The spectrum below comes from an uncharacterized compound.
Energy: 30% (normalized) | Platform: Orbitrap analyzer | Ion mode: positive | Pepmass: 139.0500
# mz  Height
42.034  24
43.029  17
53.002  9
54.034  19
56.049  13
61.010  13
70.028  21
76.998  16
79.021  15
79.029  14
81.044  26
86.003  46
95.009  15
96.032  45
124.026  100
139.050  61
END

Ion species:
[M+H-H2O]+
Exact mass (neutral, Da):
156.0535
Ion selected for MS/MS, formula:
C6H7N2O2+
Fragment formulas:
124.026 C5H4N2O2+; 96.032 C4H4N2O+; 81.044 C4H5N2+; 79.029 C4H3N2+
What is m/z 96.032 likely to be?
C4H4N2O+
Which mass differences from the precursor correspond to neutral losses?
CH3 (a methyl radical) to 124.026
What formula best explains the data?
C6H8N2O3
What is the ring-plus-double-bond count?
4
Substructures:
carboxylic acid; methoxy; pyrazole
Structure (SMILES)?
COc1cc(C(=O)O)nn1C
